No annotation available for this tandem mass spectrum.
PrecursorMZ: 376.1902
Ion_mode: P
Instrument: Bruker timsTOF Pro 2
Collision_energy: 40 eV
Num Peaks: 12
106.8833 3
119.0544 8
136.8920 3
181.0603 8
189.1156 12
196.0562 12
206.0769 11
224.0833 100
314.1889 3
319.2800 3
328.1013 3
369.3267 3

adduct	[M+H]+
formula	C19H26ClN5O
smiles	CC(c1nnnn1C1CCCCC1)N1CCOC(c2cccc(Cl)c2)C1
